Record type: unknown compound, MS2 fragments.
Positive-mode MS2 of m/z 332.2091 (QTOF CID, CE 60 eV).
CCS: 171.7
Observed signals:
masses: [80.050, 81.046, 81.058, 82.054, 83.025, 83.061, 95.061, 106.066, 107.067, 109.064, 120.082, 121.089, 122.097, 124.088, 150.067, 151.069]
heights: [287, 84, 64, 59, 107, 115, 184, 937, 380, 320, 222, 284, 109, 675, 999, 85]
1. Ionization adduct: [M+H]+
2. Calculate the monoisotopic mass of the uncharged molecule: 331.2008
3. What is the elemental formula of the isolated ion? C17H26N5O2+
4. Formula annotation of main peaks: 150.067 C7H8N3O+; 124.088 C6H10N3+; 121.089 C8H11N+; 106.066 C7H8N+; 80.050 C5H6N+
5. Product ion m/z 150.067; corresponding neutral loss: C10H18N2O
6. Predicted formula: C17H25N5O2
7. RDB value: 8
8. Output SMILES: N(C(=O)NCC(C)(C)c1ccncc1)c1cc(CCOC)nn1C
